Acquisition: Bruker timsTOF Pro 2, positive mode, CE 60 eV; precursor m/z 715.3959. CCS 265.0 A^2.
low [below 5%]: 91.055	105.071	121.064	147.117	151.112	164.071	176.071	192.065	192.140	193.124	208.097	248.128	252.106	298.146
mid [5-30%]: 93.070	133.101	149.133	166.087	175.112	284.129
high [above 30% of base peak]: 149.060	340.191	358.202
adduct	[2M+H]+
formula	C21H27NO4
smiles	COC(=O)c1ccc(CNC(=O)CC23CC4CC(CC(O)(C4)C2)C3)cc1
